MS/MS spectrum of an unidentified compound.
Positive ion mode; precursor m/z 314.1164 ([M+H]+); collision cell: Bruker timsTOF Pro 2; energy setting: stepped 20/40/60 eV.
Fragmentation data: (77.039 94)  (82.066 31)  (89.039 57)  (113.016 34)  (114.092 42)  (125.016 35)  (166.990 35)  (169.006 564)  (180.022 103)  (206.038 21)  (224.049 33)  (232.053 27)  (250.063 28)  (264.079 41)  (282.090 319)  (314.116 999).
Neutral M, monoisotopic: 313.1081. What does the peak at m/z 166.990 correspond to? C8H4ClO2+. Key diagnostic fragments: 125.016 = chlorobenzyl; 77.039 = phenyl. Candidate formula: C15H20ClNO4. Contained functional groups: carboxylic acid, methoxy, tertiary amine, benzene ring, pyrrolidine, aryl chloride. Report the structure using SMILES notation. COCC1CC(OC)CN1Cc1c(Cl)cccc1C(=O)O.
